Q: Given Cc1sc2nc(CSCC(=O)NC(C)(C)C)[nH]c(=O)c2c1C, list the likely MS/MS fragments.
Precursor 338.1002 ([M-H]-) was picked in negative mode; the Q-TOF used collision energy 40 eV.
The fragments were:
[191.0282,2]  [193.0443,100]  [205.0440,6]  [224.0085,7]  [304.1122,4]
